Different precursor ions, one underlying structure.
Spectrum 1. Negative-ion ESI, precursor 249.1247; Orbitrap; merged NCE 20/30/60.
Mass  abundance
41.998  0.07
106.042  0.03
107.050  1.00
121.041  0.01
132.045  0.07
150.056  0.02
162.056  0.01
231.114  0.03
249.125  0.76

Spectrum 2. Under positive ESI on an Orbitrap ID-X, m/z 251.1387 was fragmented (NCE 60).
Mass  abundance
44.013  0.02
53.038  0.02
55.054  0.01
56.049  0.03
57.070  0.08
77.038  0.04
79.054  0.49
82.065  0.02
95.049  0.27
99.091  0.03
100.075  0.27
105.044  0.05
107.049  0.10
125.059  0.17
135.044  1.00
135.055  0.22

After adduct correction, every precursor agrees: 250.1320 from 249.1247 as [M-H]-; 250.1314 from 251.1387 as [M+H]+.
Question: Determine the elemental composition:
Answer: C13H18N2O3
Question: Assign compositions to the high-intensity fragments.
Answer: from the [M-H]- precursor, 231.114 C13H15N2O2-, 132.045 C8H6NO-, 107.050 C7H7O-, 41.998 CNO-
Question: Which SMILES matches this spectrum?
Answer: Cc1cc(C(=O)NCCCCC(N)=O)ccc1O
